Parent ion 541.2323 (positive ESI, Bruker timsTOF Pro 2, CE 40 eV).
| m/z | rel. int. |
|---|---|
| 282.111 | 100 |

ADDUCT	[2M+Na]+
FORMULA	C15H17NO3
FRAGMENTS	282.111 C15H17NNaO3+
